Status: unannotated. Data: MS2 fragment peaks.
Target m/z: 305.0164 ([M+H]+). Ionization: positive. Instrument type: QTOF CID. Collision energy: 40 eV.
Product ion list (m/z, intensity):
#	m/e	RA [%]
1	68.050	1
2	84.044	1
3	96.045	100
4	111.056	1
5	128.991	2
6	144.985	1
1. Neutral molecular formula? C11H10ClFN2O3S
2. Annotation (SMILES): N(Cc1ncc(C)o1)S(=O)(=O)c1c(F)cccc1Cl
